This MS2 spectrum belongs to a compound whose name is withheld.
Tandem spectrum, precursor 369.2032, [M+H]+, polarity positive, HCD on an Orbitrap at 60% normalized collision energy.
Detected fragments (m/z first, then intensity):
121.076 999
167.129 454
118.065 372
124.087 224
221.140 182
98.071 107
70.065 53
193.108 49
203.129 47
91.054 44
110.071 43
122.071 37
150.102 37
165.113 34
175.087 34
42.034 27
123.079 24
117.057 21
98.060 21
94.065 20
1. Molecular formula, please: C19H24N6O2
2. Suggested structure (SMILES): CN1C(=O)CC(C(=O)N2CCN(c3nccn3C)CC2)C1c1cccnc1
